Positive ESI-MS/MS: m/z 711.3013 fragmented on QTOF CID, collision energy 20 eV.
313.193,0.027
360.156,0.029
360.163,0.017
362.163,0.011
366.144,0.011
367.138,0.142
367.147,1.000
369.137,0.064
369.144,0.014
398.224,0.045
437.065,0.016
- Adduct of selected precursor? [2M+Na]+
- Exact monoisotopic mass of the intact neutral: 344.1558
- What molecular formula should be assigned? C19H24N2O2S
